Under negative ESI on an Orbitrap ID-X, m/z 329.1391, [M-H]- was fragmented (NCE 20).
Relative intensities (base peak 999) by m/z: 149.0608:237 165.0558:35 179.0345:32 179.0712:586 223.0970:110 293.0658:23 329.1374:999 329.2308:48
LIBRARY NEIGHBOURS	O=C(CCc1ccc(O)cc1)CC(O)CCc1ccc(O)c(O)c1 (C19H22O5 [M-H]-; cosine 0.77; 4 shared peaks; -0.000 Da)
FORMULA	C19H22O5
GROUPS	ester, phenol, methoxy, benzene ring
SMILES	COc1cc(CCCOC(=O)CCc2ccc(O)cc2)ccc1O
NAME	3-(4-hydroxy-3-methoxyphenyl)propyl 3-(4-hydroxyphenyl)propanoate
REPORTED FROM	Dendrobium plicatile
